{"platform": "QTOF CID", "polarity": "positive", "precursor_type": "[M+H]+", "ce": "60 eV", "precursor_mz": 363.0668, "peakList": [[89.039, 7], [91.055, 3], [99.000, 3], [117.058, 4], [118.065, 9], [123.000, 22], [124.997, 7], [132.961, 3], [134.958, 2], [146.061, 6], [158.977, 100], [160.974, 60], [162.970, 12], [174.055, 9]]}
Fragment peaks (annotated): 158.977 C7H5Cl2+; 123.000 C7H4Cl+; 118.065 C8H8N+
Fragment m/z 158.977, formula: C7H5Cl2+
Deduce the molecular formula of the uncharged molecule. C18H16Cl2N2O2
How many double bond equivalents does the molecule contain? 11
Structure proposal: CN(Cc1ccc(Cl)cc1Cl)C(=O)c1ccc2c(c1)CCC(=O)N2
